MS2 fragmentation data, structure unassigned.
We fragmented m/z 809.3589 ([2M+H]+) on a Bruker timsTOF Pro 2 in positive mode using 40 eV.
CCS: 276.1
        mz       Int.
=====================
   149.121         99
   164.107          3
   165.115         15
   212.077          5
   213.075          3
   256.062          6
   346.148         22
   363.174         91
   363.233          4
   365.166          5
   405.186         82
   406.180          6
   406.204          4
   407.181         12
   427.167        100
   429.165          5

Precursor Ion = C42H57N4O8S2+
Fragments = 346.148 C19H24NO3S+, 256.062 C11H14NO4S+, 164.107 C10H14NO+, 149.121 C10H15N+
Formula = C21H28N2O4S
Smiles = CCc1cccc(CC)c1NS(=O)(=O)c1cc(CCNC(C)=O)ccc1OC
